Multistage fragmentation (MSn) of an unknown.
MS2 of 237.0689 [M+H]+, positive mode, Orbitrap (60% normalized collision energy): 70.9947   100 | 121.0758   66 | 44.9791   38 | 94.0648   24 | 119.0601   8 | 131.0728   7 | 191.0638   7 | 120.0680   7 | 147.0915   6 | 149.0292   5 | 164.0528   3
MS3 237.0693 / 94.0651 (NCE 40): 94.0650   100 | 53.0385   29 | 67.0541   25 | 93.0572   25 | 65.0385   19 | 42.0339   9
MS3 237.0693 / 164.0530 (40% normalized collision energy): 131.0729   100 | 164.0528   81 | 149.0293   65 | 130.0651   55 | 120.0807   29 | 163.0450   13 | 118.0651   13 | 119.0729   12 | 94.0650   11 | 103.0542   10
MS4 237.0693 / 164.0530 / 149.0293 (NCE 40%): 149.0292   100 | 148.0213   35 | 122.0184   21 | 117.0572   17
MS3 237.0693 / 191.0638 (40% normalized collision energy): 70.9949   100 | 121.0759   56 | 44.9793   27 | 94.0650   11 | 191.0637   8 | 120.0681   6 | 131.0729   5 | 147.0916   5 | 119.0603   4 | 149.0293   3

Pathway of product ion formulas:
C11H13N2O2S+, minus C5H5NO2S gives C6H8N+
C11H13N2O2S+, minus CH2O2 gives C10H11N2S+
FORMULA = C11H12N2O2S
SMILES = Cc1ccc(C)n1-c1nc(CC(=O)O)cs1
